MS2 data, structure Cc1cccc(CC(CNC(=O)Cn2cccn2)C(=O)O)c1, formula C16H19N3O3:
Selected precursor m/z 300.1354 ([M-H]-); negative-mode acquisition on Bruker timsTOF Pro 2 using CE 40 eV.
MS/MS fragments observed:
91.025/2; 124.051/87; 131.084/12; 131.087/67; 163.075/5; 169.033/5; 192.104/100
